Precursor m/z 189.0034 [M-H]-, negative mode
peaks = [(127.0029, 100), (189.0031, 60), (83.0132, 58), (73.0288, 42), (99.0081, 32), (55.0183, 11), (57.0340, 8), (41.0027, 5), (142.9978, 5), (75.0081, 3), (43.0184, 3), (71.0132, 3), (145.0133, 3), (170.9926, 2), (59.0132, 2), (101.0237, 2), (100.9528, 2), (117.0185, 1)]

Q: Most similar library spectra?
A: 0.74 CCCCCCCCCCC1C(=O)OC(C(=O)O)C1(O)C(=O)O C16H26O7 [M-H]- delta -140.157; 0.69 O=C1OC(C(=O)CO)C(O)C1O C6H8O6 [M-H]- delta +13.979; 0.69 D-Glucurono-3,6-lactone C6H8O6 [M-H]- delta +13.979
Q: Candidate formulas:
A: C5HF3N4O (+2.3 ppm), C6H6O7 (-3.6 ppm), C7H7FO3S (+3.6 ppm), C5H9F3S2 (+4.7 ppm); 6 CHNOPSFCl formulas within 5 ppm
Q: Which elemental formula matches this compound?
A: C6H6O7
Q: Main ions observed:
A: 142.9978 C5H3O5-; 127.0029 C5H3O4-; 99.0081 C4H3O3-; 83.0132 C4H3O2-; 73.0288 C3H5O2-; 57.0340 C3H5O-; 55.0183 C3H3O-; 41.0027 C2HO-
Q: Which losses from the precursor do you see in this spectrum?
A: CH2O2 (formic acid (or H2O + CO)) to 142.9978
Q: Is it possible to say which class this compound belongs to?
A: Carboxylic acids and derivatives
Q: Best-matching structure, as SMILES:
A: O=C1CC(O)(C(=O)O)C(C(=O)O)O1
Q: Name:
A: Garcinia lactone
Q: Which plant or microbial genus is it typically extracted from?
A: Garcinia
Q: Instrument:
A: Orbitrap ID-X
Q: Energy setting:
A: NCE 20/30/60 merged
